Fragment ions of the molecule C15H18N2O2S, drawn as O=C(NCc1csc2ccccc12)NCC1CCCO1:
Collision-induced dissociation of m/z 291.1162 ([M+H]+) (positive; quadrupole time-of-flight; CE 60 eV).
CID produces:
strong (>30%): 147.027 [C9H7S+]
medium (5-30%): 115.054 103.054 85.065 [C5H9O+] 68.980
weak (<5%): 84.081 [C5H10N+] 67.054 [C5H7+]
